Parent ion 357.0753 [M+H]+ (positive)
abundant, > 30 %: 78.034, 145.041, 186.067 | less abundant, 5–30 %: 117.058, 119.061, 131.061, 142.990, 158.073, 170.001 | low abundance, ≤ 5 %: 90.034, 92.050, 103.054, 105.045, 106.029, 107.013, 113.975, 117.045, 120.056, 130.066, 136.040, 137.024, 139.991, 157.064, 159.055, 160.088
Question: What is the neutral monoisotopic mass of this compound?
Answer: 356.0676
Question: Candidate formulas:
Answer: C17H13ClN4O3 (+1.1 ppm), C14H20Cl2F2N2S (-3.4 ppm), C11H21F4O2PS2 (+6.6 ppm); 146 CHNOPSFCl formulas within 10 ppm
Question: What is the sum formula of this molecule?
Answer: C17H13ClN4O3
Question: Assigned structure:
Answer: Cc1c(C(=O)Nc2cc3c(cc2Cl)OCO3)cnn1-c1ccccn1
Question: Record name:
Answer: N-(6-chloro-1,3-dioxaindan-5-yl)-5-methyl-1-(pyridin-2-yl)-1H-pyrazole-4-carboxamide
Question: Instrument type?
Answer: Bruker timsTOF Pro 2
Question: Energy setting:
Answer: 60 eV
Question: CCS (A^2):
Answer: 184.9
